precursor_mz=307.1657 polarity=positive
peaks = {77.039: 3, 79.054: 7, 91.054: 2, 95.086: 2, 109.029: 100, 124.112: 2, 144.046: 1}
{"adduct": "[M+H]+", "candidate_formulas": "C9H22N8O2S (-0.7 ppm), C16H22N2O4 (+1.5 ppm), C14H24F2N2OS (+2.2 ppm), C14H19FN6O (-6.6 ppm), C16H25ClF2O (+7.3 ppm); 24 CHNOPSFCl formulas within 10 ppm", "formula": "C16H22N2O4", "groups": "amide, alcohol, pyrrolidine, furan", "smiles": "Cc1occc1C(=O)NCC(=O)N1CCC(O)C12CCCC2", "instrument": "Bruker timsTOF Pro 2", "collision_energy": "60 eV", "ccs": "174.7"}
